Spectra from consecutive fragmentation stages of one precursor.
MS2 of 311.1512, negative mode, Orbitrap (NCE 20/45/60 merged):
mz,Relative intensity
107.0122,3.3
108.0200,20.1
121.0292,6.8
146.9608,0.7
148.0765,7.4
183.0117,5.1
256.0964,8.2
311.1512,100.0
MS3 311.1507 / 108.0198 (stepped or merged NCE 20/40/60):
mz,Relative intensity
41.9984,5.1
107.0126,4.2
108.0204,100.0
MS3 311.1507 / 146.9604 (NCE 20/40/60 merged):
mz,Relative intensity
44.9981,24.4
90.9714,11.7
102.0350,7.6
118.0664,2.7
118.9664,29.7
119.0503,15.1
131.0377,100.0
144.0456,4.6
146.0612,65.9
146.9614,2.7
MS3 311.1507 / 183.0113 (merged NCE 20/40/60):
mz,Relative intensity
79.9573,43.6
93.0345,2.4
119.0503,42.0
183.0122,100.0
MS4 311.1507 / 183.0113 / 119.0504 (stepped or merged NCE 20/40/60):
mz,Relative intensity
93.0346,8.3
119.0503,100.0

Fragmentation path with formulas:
C17H19N4O2-, minus C13H17NO gives C4H2N3O-
{"adduct": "[M-H]-", "formula": "C17H20N4O2", "smiles": "CN(C)C(=O)c1ccc(C(=O)Nc2cnn(CC3CC3)c2)cc1", "name": "N4-[1-(cyclopropylmethyl)-1H-pyrazol-4-yl]-N1,N1-dimethylbenzene-1,4-dicarboxamide"}
